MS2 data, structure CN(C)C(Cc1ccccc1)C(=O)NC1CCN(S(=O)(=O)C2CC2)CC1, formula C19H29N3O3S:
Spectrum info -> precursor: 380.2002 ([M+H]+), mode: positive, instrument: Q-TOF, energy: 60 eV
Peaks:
91.055 9 C7H7+
103.055 2 C8H7+
104.062 3 C8H8+
105.070 14 C8H9+
118.065 2 C8H8N+
132.081 12 C9H10N+
133.089 62 C9H11N+
146.097 2 C10H12N+
148.113 100 C10H14N+
CCS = 184.5
